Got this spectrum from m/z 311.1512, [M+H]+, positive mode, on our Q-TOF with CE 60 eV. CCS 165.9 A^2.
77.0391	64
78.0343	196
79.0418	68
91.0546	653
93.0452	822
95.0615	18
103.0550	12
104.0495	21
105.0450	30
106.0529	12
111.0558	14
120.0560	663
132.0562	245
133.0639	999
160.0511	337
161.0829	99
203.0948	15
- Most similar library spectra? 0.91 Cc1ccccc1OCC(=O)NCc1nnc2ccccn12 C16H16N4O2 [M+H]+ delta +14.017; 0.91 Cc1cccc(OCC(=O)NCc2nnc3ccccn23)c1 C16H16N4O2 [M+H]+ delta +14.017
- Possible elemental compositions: C17H18N4O2 (+3.1 ppm), C13H26O6S (-3.5 ppm), C9H19F5N4O2 (+3.6 ppm), C14H22ClF3N2 (+5.0 ppm), C12H18F4N4O (+7.3 ppm); 32 CHNOPSFCl formulas within 10 ppm
- Which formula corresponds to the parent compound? C17H18N4O2
- Notes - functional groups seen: amide, benzene ring, pyridine
- Which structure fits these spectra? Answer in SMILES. Cc1ccc(OCC(=O)N(C)Cc2nnc3ccccn23)cc1
